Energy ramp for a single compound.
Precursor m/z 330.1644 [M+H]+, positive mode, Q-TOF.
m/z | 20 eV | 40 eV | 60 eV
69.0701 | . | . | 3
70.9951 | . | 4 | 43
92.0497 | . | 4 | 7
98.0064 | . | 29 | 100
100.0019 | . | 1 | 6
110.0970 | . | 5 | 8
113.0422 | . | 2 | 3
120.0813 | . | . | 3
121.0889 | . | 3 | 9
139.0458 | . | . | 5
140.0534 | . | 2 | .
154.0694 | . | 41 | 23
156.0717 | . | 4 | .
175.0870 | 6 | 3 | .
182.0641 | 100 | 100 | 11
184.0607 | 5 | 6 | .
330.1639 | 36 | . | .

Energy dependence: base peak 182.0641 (C9H12NOS+) at low CE -> 98.0064 (C4H4NS+) at high CE.
1. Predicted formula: C18H23N3OS
2. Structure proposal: Cc1nc(C(C)(C)C)sc1C(=O)N(Cc1ccccn1)C1CC1
3. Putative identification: 2-tert-butyl-N-cyclopropyl-4-methyl-N-[(pyridin-2-yl)methyl]-1,3-thiazole-5-carboxamide
